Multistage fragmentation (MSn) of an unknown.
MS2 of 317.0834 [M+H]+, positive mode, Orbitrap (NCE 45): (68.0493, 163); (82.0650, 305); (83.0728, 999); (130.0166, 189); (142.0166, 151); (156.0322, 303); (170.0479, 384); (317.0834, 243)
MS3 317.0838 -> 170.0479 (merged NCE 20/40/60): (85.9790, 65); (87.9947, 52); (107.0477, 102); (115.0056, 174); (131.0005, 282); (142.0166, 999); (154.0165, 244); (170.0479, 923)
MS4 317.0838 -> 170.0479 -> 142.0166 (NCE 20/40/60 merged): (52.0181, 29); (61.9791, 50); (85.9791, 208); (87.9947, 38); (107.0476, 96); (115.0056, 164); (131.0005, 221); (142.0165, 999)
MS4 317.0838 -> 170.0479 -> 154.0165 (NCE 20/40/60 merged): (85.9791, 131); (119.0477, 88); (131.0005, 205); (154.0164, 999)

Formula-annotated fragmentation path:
C12H18ClN4O2S+ -(C5H9NO2S)-> C7H9ClN3+ -(C2H4)-> C5H5ClN3+
C12H18ClN4O2S+ -(C5H9NO2S)-> C7H9ClN3+ -(CH4)-> C6H5ClN3+
{"formula": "C12H17ClN4O2S", "smiles": "N1(S(=O)(=O)C2CC2)CCCN(c2ncc(Cl)cn2)CC1"}
